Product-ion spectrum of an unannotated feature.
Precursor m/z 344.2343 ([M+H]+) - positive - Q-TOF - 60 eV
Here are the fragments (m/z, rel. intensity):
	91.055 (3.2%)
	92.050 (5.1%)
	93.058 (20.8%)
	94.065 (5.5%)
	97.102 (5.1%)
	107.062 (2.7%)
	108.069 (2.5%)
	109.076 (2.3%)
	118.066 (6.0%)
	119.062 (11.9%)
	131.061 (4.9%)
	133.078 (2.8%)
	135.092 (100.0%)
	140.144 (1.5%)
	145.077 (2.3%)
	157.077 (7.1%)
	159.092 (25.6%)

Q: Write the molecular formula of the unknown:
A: C20H29N3O2
Q: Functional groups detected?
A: amide; lactam; tertiary amine; benzene ring
Q: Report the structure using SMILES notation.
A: CC1CCC(N(C)CC(=O)N2c3ccccc3NC(=O)CC2C)CC1
